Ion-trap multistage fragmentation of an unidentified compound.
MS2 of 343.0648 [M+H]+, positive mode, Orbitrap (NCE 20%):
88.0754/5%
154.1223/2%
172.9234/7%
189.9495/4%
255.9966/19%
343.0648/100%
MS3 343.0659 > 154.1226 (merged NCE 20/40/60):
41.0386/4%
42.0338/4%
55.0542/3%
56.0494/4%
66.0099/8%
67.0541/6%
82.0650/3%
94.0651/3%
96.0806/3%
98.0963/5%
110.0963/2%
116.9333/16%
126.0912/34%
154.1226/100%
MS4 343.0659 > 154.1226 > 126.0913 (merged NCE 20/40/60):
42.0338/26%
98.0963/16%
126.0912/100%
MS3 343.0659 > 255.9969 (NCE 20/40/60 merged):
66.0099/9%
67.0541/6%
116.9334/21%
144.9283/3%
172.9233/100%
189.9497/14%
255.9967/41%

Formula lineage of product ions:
C14H20BrN2O3+ -(C5H4BrNO2)-> C9H16NO+ -(C2H4)-> C7H12NO+
C14H20BrN2O3+ -(C4H9NO)-> C10H11BrNO2+
Give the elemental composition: C14H19BrN2O3
Proposed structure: O=C(NCC1(N2CCOCC2)CCC1)c1ccc(Br)o1
